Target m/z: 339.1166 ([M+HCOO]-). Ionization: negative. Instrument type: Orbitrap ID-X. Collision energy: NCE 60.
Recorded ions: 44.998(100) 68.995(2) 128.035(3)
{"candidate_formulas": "C7H18ClF3N6O (+0.4 ppm), C6H18F3N6O2P (+1.0 ppm), C12H17F3N2O3 (-2.5 ppm); 17 CHNOPSFCl formulas within 5 ppm", "formula": "C12H17F3N2O3", "precursor_ion": "C13H18F3N2O5-", "groups": "amide; lactam; morpholine; trifluoromethyl", "smiles": "CC1(C)CN(C(=O)C2CCC(=O)N2)CC(C(F)(F)F)O1"}
